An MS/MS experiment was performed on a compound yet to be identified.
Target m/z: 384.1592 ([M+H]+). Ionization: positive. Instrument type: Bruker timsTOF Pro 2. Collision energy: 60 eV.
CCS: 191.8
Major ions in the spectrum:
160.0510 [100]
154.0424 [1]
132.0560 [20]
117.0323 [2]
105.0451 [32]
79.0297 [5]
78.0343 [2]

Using [M+H]+, the arithmetic 384.1592 - 1.0073 gives 383.1519 Da for M.
Formula: C20H22ClN5O, +1.7 ppm, RDBE 12 (one of 96 candidates at 10 ppm).
Sub-formulas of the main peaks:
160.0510 C8H6N3O+, loss of C12H17ClN2
132.0560 C7H6N3+, loss of C13H17ClN2O
105.0451 C6H5N2+, loss of C14H18ClN3O
Bond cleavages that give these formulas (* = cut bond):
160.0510 *C(=O)c1c(C)nn2cccnc12
132.0560 *c1c(C)nn2cccnc12
This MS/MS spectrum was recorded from Cc1ccc(Cl)cc1N1CCC(CNC(=O)c2c(C)nn3cccnc23)C1, which has the formula C20H22ClN5O.
